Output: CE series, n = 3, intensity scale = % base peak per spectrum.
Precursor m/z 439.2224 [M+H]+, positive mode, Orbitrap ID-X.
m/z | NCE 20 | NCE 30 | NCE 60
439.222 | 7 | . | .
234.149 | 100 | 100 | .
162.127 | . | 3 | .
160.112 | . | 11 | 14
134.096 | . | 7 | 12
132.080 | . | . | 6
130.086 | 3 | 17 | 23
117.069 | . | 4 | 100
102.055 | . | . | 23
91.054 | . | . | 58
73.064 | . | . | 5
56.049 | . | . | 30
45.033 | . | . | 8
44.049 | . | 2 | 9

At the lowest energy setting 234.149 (C14H20NO2+) is the base peak; at the highest, 117.069 (C9H9+) is.
FORMULA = C25H30N2O5
SMILES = CCOC(=O)C(CCc1ccccc1)NC(C)C(=O)N1Cc2ccccc2CC1C(=O)O
NAME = quinapril
